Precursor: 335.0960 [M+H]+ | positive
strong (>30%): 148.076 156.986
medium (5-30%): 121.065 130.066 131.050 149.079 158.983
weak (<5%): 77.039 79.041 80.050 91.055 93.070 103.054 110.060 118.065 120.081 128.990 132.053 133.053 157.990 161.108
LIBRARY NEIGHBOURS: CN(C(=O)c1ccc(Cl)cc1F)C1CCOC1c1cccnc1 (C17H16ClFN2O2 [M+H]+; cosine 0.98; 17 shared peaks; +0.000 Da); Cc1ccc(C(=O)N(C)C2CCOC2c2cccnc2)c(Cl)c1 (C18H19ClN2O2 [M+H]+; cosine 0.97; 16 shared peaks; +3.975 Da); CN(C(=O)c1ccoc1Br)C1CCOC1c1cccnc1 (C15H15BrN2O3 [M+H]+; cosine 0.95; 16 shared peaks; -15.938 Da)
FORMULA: C17H16ClFN2O2
GROUPS: amide; benzene ring; pyridine; aryl fluoride; aryl chloride
SMILES: CN(C(=O)c1ccc(F)cc1Cl)C1CCOC1c1cccnc1
INSTRUMENT: Bruker timsTOF Pro 2
COLLISION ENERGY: 40 eV
CCS: 174.0
